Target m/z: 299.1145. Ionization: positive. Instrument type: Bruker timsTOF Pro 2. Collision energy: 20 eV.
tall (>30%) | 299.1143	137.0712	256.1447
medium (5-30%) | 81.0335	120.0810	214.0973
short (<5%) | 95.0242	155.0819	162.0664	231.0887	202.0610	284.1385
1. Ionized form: [M+H]+
2. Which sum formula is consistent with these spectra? C15H14N4O3
3. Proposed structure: O=C(COc1ccccc1-c1nnc[nH]1)NCc1ccco1
